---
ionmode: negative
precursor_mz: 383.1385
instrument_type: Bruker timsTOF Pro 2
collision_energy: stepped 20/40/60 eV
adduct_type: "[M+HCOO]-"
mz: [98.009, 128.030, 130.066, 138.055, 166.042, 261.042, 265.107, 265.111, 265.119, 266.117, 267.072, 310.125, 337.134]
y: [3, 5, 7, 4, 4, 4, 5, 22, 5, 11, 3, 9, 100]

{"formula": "C17H23ClN2O3", "smiles": "C1C(NC(=O)C(NC(=O)COC)C(C)C)C1c1cccc(Cl)c1"}
